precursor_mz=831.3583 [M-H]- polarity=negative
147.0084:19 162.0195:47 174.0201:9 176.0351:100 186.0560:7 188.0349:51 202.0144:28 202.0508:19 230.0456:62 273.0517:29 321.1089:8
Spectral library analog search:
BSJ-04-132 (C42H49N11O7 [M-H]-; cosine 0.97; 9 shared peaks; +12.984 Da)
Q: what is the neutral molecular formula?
C43H48N10O8
Identify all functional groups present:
amide, imide, ketone, tertiary amine, benzene ring, pyridine, piperazine
State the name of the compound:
BSJ-03-204
Please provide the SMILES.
c1(C(C)=O)c(C)c2cnc(Nc3ccc(N4CCN(CCCCNC(=O)COc5cccc6c5C(=O)N(C5CCC(=O)NC5=O)C6=O)CC4)cn3)nc2n(C2CCCC2)c1=O
Instrument:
Orbitrap ID-X
Which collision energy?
NCE 60%
